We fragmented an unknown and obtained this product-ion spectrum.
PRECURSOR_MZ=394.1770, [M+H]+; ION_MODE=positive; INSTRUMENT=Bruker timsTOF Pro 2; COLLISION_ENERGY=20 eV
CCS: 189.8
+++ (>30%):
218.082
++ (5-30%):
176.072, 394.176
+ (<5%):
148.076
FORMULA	C22H23N3O4
SMILES	C(=O)(CCN1C(=O)C(C)Oc2ccccc21)N1CC(C(N)=O)Cc2ccccc21
NAME	1-[3-(2-methyl-3-oxo-3,4-dihydro-2H-1,4-benzoxazin-4-yl)propanoyl]-1,2,3,4-tetrahydroquinoline-3-carboxamide
